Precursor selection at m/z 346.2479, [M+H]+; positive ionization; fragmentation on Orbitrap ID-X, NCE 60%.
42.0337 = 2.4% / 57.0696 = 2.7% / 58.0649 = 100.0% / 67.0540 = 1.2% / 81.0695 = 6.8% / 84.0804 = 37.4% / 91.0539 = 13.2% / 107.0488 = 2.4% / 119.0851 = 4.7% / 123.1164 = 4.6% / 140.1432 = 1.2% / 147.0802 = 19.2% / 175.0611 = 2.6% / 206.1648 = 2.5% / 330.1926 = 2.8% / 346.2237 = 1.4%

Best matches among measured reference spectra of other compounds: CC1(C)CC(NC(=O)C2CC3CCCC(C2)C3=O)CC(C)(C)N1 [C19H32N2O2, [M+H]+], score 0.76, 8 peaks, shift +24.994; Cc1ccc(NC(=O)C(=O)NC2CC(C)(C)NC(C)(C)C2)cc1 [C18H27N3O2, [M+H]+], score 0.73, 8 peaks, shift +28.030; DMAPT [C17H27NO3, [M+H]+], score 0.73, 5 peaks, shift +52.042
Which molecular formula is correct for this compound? C20H31N3O2
Assign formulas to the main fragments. 147.0802 C10H11O+; 84.0804 C5H10N+; 58.0649 C3H8N+
Top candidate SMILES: CC1(C)CC(NC(=O)NC2CCCOc3ccccc32)CC(C)(C)N1
